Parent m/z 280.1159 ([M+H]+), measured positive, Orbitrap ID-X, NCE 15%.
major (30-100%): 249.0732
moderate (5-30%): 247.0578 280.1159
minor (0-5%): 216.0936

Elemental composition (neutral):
C18H17NS
Which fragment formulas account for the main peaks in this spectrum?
249.0732 C17H13S+, 247.0578 C17H11S+
Please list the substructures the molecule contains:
secondary amine; benzene ring
Structure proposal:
CNCc1ccccc1Sc1cccc2ccccc12
Compound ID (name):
IFN alpha-IFNAR-IN-1
